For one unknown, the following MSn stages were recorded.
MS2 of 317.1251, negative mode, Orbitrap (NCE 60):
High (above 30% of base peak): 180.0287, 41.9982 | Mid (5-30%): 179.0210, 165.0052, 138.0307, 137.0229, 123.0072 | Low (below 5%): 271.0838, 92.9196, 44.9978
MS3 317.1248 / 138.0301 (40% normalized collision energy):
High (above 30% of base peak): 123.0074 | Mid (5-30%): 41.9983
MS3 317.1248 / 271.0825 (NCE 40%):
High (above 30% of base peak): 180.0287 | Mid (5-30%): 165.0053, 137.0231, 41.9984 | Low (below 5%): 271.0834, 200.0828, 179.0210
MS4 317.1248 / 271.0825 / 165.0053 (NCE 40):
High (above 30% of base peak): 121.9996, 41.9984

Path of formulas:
C15H17N4O4-, minus C10H13NO2 gives C5H4N3O2-
C15H17N4O4-, minus C2H6O gives C13H11N4O3-
ADDUCT: [M-H]-
FORMULA: C15H18N4O4
SMILES: CCOC(=O)N(C)c1c(N)n(Cc2ccccc2)c(=O)[nH]c1=O
